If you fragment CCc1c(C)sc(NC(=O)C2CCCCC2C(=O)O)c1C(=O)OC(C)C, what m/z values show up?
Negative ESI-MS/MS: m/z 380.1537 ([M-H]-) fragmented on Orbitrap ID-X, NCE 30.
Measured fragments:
-----
153.0560 11 <C8H9O3->
166.0334 100 <C8H8NOS->
226.0913 39 <C11H16NO2S->
-----
